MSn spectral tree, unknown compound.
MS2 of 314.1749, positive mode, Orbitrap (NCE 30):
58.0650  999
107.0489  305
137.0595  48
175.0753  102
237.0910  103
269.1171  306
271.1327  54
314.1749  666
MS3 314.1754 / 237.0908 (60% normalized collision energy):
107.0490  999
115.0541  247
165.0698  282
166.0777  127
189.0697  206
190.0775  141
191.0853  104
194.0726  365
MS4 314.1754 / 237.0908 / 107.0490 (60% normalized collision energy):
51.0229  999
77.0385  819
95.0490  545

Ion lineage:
C19H24NO3+, minus C3H11NO gives C16H13O2+, minus C9H6O gives C7H7O+
1. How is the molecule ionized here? [M]+
2. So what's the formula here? C19H24NO3+
3. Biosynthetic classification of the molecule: Alkaloids / Tyrosine alkaloids
4. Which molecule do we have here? Lotusine
5. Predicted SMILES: COc1cc2c(cc1O)CC[N+](C)(C)C2Cc1ccc(O)cc1
6. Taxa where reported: Nelumbo nucifera, Magnolia officinalis
